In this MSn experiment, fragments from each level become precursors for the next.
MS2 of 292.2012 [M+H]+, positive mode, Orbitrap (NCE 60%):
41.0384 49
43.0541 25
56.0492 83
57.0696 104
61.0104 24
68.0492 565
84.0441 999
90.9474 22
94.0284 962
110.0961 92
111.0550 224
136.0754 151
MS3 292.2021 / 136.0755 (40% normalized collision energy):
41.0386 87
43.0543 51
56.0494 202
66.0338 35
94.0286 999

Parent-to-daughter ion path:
C16H26N3O2+, minus C8H16N2O gives C8H10NO+
1. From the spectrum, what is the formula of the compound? C16H25N3O2
2. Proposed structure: CC(C)n1cccc1C(=O)NC1CC(=O)N(C(C)(C)C)C1
3. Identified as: N-(1-tert-butyl-5-oxopyrrolidin-3-yl)-1-(propan-2-yl)-1H-pyrrole-2-carboxamide
